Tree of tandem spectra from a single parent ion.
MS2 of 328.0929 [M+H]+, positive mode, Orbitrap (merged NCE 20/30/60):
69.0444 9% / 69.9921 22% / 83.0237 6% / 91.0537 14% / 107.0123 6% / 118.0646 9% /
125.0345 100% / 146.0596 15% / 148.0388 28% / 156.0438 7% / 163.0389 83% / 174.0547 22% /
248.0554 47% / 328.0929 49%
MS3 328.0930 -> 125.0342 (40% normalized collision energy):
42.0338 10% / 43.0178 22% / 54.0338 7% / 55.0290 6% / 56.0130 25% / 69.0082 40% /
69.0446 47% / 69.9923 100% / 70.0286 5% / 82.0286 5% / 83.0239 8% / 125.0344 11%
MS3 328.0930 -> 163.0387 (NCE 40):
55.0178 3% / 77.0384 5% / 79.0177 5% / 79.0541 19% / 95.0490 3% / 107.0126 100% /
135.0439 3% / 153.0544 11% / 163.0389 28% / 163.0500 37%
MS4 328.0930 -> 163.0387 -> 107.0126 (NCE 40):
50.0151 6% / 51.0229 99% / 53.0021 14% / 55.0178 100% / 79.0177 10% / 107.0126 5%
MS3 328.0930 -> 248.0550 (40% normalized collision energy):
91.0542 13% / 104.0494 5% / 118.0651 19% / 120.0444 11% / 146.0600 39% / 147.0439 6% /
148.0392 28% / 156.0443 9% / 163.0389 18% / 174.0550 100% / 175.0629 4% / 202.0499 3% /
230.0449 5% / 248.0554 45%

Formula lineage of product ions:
C16H14N3O5+ -(C11H9NO3)-> C5H5N2O2+
FORMULA	C16H13N3O5
SMILES	Cc1cc(NC(=O)c2cc(-c3ccc4c(c3)OCCO4)on2)no1
